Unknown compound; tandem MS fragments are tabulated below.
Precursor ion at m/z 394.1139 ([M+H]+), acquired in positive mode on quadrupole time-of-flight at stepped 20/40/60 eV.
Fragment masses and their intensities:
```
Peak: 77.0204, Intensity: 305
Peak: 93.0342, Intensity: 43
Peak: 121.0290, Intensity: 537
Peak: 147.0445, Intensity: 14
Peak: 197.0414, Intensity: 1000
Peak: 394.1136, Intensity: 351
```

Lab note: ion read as [M+H]+, so M = 394.1139 - 1.0073 = 393.1066 Da.
Accurate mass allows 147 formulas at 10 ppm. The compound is C19H18ClF2N3O2 (+2.7 ppm, 11 rings plus double bonds).
Main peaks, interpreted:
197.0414 C10H7F2O2+, loss of C9H12ClN3
121.0290 C7H5O2+, loss of C12H14ClF2N3
77.0204 C3H3F2+, loss of C16H16ClN3O2
Substructure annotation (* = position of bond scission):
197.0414 *C(=O)c1ccc(OC2CC2(F)F)cc1
121.0290 *Oc1ccc(C(*)=O)cc1
77.0204 *C1CC1(F)F
What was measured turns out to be O=C(c1ccc(OC2CC2(F)F)cc1)N1CCC(c2ncc(Cl)cn2)CC1, i.e. C19H18ClF2N3O2.
Note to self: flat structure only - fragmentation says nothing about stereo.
